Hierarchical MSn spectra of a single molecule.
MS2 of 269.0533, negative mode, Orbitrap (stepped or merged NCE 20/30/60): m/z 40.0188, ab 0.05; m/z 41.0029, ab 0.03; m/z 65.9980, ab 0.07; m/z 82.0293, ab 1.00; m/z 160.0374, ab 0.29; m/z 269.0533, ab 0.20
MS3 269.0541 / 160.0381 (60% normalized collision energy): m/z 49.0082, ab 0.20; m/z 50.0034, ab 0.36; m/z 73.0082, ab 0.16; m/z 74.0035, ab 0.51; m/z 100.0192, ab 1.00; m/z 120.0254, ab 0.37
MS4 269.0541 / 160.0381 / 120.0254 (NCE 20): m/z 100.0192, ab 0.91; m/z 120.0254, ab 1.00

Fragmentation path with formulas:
C12H8F3N2O2-, minus C5H3NO2 gives C7H5F3N-, minus F2H2 gives C7H3FN-
PRECURSOR_TYPE: [M-H]-
Predicted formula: C12H9F3N2O2
Known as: leflunomide
Resolved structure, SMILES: Cc1oncc1C(=O)Nc1ccc(C(F)(F)F)cc1
